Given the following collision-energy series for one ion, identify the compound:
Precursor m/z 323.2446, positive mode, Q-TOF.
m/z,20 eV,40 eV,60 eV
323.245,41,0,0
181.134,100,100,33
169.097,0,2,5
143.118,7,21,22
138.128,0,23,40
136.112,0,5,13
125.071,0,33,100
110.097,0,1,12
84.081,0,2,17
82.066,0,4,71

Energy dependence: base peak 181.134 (C10H17N2O+) at low CE -> 125.071 (C6H9N2O+) at high CE.
adduct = [M+H]+
formula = C17H30N4O2
smiles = C=C(C)CN1CCC(NC(=O)N2CCN3CCOCC3C2)CC1
